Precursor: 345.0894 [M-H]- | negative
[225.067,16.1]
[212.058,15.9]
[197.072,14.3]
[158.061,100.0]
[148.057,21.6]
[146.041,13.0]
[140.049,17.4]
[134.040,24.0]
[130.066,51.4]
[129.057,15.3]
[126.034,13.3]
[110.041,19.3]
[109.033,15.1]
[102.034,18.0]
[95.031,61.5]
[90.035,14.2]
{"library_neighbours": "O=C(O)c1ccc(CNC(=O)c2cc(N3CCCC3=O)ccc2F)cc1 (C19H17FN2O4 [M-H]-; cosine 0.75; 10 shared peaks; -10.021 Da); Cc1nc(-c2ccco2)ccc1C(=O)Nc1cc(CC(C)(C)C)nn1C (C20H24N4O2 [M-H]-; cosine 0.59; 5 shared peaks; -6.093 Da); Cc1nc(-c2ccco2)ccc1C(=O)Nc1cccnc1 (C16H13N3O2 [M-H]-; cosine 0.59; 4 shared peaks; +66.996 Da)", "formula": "C17H15FN2O5", "rdbe": "11", "smiles": "O=C(O)c1ccc(CNC(=O)c2cc(N3CCCC3=O)ccc2F)o1", "instrument": "Bruker timsTOF Pro 2", "collision_energy": "60 eV", "ccs": "178.7"}
